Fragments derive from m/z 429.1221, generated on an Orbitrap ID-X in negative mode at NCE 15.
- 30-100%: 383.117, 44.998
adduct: [M+HCOO]-
formula: C21H21ClN2O3
fragments: 383.117 C21H20ClN2O3-
neutral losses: CH2O2 (formic acid from the adduct) to 383.117
smiles: COc1cc(Cl)ccc1C(=O)N1CC2CC(NC(=O)c3ccccc3)C1C2
